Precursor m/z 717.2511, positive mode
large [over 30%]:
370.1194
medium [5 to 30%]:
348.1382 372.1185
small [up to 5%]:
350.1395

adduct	[2M+Na]+
formula	C17H21N3O3S
precursor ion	C34H42N6NaO6S2+
instrument	Bruker timsTOF Pro 2
collision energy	40 eV
ccs	257.4
